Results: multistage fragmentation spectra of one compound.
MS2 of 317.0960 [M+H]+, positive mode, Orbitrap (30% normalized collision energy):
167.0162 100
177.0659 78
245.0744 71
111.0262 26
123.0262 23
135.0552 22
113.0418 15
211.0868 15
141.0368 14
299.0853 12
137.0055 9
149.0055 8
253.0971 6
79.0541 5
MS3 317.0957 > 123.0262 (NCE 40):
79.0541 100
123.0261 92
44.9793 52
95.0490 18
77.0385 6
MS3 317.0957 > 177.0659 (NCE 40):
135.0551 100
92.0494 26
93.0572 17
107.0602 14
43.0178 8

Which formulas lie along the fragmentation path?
C16H17N2O3S+ -(C9H10N2O3)-> C7H7S+
C16H17N2O3S+ -(C7H8OS)-> C9H9N2O2+
1. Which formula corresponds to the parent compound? C16H16N2O3S
2. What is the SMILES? c1c(C(=O)Nc2cccc(NC(C)=O)c2)sc2c1COCC2
3. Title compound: N-(3-acetamidophenyl)-4H,6H,7H-thieno[3,2-c]pyran-2-carboxamide
